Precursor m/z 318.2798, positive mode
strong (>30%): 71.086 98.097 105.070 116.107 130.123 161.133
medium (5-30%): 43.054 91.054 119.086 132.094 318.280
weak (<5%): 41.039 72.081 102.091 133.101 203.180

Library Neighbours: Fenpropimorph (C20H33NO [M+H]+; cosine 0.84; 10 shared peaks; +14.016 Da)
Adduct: [M+H]+
Neutral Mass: 317.2719
Candidate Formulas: C18H36FNO2 (-1.5 ppm), C21H35NO (+2.1 ppm)
Formula: C21H35NO
Smiles: CCC(C)(C)c1ccc(CC(C)CN2CC(C)OC(C)C2)cc1
Name: Amorolfine
Instrument: Orbitrap ID-X
Collision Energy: NCE 45
